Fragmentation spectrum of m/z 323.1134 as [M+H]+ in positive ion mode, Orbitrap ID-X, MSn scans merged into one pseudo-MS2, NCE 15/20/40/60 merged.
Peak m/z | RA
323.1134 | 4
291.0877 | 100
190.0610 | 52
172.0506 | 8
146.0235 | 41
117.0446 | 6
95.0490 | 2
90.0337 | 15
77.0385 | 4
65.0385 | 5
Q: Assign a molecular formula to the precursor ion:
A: C17H15N4O3+
Q: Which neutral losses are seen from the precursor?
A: CH4O (methanol) to 291.0877
Q: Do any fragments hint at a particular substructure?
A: 77.0385 = phenyl
Q: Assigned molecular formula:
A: C17H14N4O3
Q: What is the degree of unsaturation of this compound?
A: 13
Q: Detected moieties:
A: ester, amide, methoxy, benzene ring
Q: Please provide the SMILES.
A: COC(=O)c1ccccc1NC(=O)c1ncn(-c2ccccc2)n1
Q: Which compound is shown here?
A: methyl 2-{[(1-phenyl-1H-1,2,4-triazol-3-yl)carbonyl]amino}benzoate
